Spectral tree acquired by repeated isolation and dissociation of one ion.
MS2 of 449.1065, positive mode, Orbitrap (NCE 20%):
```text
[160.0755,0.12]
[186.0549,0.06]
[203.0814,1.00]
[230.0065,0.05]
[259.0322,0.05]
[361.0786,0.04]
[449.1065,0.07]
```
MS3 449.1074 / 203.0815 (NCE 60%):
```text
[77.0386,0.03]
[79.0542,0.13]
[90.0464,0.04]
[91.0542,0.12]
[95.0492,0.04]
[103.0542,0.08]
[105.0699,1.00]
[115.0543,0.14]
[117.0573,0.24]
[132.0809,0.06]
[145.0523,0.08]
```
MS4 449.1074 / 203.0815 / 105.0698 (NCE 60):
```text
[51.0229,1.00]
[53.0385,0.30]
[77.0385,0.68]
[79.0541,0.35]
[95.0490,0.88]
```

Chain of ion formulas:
C20H16F3N4O5+, minus C9H5F3N2O3 gives C11H11N2O2+, minus C3H2N2O2 gives C8H9+
By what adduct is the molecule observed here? [M+H]+. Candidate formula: C20H15F3N4O5. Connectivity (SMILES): CC1(c2ccc(CNC(=O)c3cc4c(C(F)(F)F)cc(=O)[nH]c4o3)cc2)NC(=O)NC1=O.
